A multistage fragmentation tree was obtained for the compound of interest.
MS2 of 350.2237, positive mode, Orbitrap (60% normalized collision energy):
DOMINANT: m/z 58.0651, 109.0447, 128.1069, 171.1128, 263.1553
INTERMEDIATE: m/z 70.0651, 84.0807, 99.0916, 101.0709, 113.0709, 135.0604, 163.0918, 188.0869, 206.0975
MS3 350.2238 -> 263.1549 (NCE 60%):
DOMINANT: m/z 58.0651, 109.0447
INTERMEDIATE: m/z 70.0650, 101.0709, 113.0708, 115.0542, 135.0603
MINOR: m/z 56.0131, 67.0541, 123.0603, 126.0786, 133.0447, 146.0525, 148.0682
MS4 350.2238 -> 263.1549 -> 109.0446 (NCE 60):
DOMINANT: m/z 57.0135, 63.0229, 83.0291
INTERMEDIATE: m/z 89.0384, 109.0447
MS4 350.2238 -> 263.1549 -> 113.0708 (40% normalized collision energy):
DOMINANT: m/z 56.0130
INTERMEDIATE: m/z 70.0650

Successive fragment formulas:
C19H29FN3O2+ -(C4H9NO)-> C15H20FN2O+ -(C8H14N2O)-> C7H6F+
C19H29FN3O2+ -(C4H9NO)-> C15H20FN2O+ -(C10H11F)-> C5H9N2O+
{"adduct": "[M+H]+", "formula": "C19H28FN3O2", "smiles": "CC(CN1CCOCC1)NC(=O)N1CCCC1Cc1ccc(F)cc1"}
